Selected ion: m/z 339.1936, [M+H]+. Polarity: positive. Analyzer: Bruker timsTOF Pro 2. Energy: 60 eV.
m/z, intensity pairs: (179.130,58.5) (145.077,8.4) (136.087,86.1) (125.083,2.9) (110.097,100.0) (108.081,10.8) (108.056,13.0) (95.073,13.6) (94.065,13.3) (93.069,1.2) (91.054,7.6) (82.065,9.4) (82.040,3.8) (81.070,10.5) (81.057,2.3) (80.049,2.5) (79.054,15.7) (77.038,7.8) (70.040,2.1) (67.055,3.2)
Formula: C18H22N6O
Smiles: Cc1cccc(-c2noc(CN3CCCC(Cn4cncn4)C3)n2)c1
